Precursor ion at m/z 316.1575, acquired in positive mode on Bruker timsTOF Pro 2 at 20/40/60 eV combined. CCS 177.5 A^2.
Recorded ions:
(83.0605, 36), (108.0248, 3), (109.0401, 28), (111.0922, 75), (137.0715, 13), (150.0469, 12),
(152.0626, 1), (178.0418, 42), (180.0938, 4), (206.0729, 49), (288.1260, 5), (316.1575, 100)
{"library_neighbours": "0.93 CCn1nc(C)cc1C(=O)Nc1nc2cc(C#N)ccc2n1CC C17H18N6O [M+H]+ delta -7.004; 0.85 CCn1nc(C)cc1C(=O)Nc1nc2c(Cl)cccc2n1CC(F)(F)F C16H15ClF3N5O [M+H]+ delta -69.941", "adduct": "[M+H]+", "neutral_mass": "315.1495", "formula": "C16H18FN5O", "fragments": "288.1260 C14H15FN5O+; 206.0729 C10H9FN3O+; 178.0418 C8H5FN3O+; 150.0469 C7H5FN3+; 137.0715 C7H9N2O+; 111.0922 C6H11N2+; 109.0401 C5H5N2O+; 83.0605 C4H7N2+", "neutral_losses": "C2H4 (ethylene) to 288.1260", "smiles": "CCn1nc(C)cc1C(=O)Nc1nc2ccc(F)cc2n1CC"}
